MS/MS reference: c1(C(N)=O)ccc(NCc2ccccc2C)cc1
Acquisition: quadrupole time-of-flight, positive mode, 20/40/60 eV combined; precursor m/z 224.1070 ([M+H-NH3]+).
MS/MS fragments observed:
105.0705 100
224.1075 37
77.0382 22
103.0547 15
79.0545 8
120.0450 7
93.0707 2
